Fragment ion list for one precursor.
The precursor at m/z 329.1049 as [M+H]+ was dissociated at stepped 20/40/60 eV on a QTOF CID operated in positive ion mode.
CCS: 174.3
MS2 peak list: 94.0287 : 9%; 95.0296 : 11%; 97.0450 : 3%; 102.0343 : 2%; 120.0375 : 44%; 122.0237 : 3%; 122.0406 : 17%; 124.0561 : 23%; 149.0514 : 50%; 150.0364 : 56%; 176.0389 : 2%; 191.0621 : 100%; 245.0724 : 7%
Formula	C16H13FN4O3
Smiles	Cc1nc(C(NC(=O)c2ncccc2O)c2ccccc2F)no1
